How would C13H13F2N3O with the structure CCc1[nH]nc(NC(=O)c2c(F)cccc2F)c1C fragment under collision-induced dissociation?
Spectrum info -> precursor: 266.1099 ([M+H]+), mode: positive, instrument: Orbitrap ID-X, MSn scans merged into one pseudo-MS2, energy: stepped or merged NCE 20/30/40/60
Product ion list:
m/e: 141.0146 63.0229 141.0256 131.0302 93.0135 111.0240 266.1101 113.0197 83.0291 57.0135 62.0151
Relative: 100 57 35 8 7 7 7 7 5 4 2
ann: [C7H3F2O+] - - - [C6H2F+] - [C13H14F2N3O+] [C6H3F2+] - - -
